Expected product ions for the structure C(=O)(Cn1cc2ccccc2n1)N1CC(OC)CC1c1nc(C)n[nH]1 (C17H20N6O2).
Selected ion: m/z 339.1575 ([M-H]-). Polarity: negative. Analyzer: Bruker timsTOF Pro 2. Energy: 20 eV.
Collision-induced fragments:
strong (>30%): 181.110 339.158
medium (5-30%): 117.046 149.083 157.041 307.132
weak (<5%): 120.057 164.083 174.067 175.063
CCS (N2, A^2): 185.8
